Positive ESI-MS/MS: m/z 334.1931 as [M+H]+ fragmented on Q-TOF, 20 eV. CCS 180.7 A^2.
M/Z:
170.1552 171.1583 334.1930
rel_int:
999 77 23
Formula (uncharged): C18H24FN3O2
For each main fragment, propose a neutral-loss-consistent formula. 170.1552 C10H20NO+
Annotation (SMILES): CCCN(Cc1nc(-c2ccccc2F)no1)CC1CCCCO1
Record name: {[3-(2-fluorophenyl)-1,2,4-oxadiazol-5-yl]methyl}[(oxan-2-yl)methyl]propylamine
